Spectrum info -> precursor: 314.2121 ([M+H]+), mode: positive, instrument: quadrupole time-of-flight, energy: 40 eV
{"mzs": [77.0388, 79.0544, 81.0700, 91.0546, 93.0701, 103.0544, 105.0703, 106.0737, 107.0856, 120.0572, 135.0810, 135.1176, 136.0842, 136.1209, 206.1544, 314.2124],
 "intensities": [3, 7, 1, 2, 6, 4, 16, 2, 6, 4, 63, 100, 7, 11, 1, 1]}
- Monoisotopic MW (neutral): 313.2042
- formula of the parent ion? C20H28NO2+
- What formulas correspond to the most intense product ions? 135.1176 C10H15+, 135.0810 C9H11O+, 105.0703 C8H9+
- Which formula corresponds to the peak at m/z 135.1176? C10H15+
- Fragment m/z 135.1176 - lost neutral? C10H13NO2
- Any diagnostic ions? 77.0388 = phenyl
- Molecular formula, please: C20H27NO2
- Unsaturation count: 8
- Substructure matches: amide; methoxy; benzene ring
- Candidate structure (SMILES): c1(CCNC(=O)C23CC4CC(CC(C4)C2)C3)ccc(OC)cc1
- Compound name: N-[2-(4-methoxyphenyl)ethyl]adamantane-1-carboxamide
